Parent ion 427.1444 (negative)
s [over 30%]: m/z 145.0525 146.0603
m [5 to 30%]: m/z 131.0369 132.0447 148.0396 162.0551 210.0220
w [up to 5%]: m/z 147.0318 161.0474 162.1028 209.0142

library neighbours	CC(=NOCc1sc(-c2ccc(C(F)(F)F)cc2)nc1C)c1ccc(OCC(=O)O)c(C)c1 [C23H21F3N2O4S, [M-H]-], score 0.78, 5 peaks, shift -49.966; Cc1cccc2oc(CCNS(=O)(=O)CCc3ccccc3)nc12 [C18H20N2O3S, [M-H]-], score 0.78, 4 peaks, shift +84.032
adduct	[M-H]-
neutral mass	428.1518
formula	C21H24N4O4S
precursor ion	C21H23N4O4S-
smiles	CN1C(=O)Cc2cc(S(=O)(=O)CCC(=O)N3CCN(c4ccccn4)CC3)ccc21
name	1-METHYL-5-{3-OXO-3-[4-(PYRIDIN-2-YL)PIPERAZIN-1-YL]PROPANESULFONYL}-2,3-DIHYDRO-1H-INDOL-2-ONE
instrument	Orbitrap ID-X
collision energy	60% (normalized)
